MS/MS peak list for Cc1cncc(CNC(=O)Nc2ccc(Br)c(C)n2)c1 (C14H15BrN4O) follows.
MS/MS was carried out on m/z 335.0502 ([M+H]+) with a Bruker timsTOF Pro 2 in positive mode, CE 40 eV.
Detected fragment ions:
Dominant	149.071,186.987
Intermediate	107.073,169.960,106.066
Minor	123.092,212.966
CCS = 176.9
